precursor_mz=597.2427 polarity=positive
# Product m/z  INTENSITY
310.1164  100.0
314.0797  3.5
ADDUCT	[2M+Na]+
FORMULA	C15H17N3O3
RDBE	9
INSTRUMENT	Bruker timsTOF Pro 2
COLLISION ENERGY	stepped 20/40/60 eV
CCS	230.9
